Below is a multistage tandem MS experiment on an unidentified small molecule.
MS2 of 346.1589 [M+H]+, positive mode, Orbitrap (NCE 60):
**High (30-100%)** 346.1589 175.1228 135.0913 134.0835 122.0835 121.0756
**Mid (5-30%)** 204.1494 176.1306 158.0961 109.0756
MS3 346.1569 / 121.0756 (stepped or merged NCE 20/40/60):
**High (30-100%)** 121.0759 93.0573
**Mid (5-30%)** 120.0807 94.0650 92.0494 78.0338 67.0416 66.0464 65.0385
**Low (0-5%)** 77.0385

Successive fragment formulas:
C18H24N3O2S+, minus C11H15NO2S gives C7H9N2+
What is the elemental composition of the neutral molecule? C18H23N3O2S. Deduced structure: Cc1cc(N2CCC(CNS(=O)(=O)c3ccccc3)CC2)ccn1.
